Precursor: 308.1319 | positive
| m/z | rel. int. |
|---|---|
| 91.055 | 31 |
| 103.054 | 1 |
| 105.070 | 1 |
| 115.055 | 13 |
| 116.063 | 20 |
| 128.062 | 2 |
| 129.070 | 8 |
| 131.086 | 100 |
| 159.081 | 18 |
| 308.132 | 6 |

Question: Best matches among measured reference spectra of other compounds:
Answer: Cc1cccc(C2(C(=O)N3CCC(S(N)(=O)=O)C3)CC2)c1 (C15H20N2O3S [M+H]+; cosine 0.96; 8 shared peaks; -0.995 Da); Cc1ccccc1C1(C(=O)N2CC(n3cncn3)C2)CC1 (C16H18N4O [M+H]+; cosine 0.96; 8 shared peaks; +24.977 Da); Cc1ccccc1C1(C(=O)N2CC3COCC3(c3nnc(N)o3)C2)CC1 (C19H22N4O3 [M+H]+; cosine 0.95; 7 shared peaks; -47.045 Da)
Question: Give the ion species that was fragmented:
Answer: [M+H]+
Question: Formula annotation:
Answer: C16H21NO3S
Question: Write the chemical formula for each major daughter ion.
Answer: 159.081 C11H11O+, 131.086 C10H11+, 116.063 C9H8+, 115.055 C9H7+, 91.055 C7H7+
Question: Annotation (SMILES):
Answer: Cc1cccc(C2(C(=O)NC3CCS(=O)(=O)C3C)CC2)c1
Question: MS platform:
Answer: Bruker timsTOF Pro 2
Question: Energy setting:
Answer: 20/40/60 eV combined
Question: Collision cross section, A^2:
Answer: 171.0
